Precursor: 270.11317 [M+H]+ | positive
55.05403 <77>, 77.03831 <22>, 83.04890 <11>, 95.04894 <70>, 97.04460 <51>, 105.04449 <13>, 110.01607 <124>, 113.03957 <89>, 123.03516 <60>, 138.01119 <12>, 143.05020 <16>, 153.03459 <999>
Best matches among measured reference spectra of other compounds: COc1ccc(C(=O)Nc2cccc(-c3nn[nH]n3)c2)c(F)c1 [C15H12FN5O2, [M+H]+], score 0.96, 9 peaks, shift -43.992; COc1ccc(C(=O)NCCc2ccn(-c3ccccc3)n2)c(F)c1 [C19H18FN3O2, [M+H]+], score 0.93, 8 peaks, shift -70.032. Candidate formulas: C9H15N7OS (+0.1 ppm), C10H21Cl2N3O (-1.0 ppm), C13H16FNO4 (-1.6 ppm), C16H15NO3 (+2.6 ppm), C14H17F2NS (+3.4 ppm); 9 CHNOPSFCl formulas within 5 ppm. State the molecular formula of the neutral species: C13H16FNO4. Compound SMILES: COc1ccc(C(=O)NC(C)C(C)C(=O)O)c(F)c1. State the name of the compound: 3-[(2-fluoro-4-methoxyphenyl)formamido]-2-methylbutanoic acid. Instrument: Orbitrap ID-X. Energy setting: NCE 60.
